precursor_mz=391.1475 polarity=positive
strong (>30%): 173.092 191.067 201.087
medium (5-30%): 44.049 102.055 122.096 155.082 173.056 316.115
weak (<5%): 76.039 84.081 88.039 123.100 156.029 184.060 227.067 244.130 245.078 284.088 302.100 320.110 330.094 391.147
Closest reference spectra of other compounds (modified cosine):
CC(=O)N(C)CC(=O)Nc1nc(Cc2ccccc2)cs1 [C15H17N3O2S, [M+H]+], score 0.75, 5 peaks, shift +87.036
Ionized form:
[M+H]+
Possible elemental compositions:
C15H23F5N2O2S (+0.5 ppm), C13H26ClF2N4O3P (+0.8 ppm), C14H22N4O9 (+4.0 ppm), C20H20F6O (-4.1 ppm), C16H26ClF3O5 (-4.8 ppm); 70 CHNOPSFCl formulas within 5 ppm
Empirical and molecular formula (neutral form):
C14H22N4O9
Suggested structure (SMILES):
C(CC(=O)O)(NC(=O)C(CCC(=O)O)NC(=O)C(C)N)C(=O)NCC(=O)O
Identify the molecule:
Epitalon
Instrument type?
Orbitrap ID-X
Which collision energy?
20% (normalized)
